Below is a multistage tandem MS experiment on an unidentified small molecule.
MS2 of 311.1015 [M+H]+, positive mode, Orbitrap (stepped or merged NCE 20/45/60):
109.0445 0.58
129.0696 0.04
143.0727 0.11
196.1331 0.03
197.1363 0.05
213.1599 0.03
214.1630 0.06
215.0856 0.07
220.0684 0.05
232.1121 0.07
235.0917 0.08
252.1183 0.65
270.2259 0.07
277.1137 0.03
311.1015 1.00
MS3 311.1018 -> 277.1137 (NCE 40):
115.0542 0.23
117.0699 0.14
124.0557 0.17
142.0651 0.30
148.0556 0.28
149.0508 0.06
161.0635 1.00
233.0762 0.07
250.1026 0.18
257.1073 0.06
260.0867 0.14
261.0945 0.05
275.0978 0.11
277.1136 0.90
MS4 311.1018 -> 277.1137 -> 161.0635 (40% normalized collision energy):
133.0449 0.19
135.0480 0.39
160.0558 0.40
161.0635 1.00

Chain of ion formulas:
C18H16FN2S+ -(H2S)-> C18H14FN2+ -(C8H6N)-> C10H8FN+
formula	C18H15FN2S
smiles	Fc1ccc(C2NC(=S)NC3=C2CCc2ccccc23)cc1
